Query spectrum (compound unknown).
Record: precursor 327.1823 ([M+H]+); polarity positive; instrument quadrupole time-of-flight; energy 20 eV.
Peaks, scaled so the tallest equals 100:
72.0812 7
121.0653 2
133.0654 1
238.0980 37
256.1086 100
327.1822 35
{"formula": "C18H22N4O2", "smiles": "c1c(OC)cccc1C(CNC(=O)c1cnccn1)N1CCCC1"}
